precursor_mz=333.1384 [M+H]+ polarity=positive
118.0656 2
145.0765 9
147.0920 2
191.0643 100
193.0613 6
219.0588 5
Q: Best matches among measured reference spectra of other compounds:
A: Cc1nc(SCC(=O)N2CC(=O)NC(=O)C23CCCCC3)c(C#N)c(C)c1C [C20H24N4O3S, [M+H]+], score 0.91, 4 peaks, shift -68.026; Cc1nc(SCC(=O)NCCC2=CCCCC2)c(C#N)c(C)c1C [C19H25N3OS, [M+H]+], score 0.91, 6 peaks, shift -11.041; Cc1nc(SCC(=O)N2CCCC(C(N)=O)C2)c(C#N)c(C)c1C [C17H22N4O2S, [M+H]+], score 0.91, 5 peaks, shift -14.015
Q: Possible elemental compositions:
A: C16H20N4O2S (+1.3 ppm), C8H25ClN8S2 (-6.3 ppm), C12H16N10S (+9.4 ppm); 64 CHNOPSFCl formulas within 10 ppm
Q: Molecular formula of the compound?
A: C16H20N4O2S
Q: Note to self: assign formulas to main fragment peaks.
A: 219.0588 C11H11N2OS+, 191.0643 C10H11N2S+, 145.0765 C9H9N2+
Q: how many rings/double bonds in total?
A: 9
Q: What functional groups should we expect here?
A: amide; lactam; nitrile; thioether; pyridine
Q: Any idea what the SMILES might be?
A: Cc1nc(SCC(=O)NC2CCN(C)C2=O)c(C#N)c(C)c1C
Q: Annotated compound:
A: 2-[(3-cyano-4,5,6-trimethylpyridin-2-yl)sulfanyl]-N-(1-methyl-2-oxopyrrolidin-3-yl)acetamide
Q: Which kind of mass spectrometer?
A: Bruker timsTOF Pro 2
Q: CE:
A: 40 eV
Q: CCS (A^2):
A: 175.9
